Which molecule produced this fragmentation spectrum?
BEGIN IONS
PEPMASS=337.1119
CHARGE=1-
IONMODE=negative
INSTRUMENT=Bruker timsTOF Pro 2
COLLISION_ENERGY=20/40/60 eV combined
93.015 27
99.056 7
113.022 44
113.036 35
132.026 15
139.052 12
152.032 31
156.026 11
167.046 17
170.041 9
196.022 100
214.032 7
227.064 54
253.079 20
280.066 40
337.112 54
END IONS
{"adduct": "[M-H]-", "formula": "C15H16F2N4O3", "smiles": "Cc1noc(C(C)N(C)C(=O)CNC(=O)c2cc(F)cc(F)c2)n1", "name": "2-[(3,5-difluorophenyl)formamido]-N-methyl-N-[1-(3-methyl-1,2,4-oxadiazol-5-yl)ethyl]acetamide"}
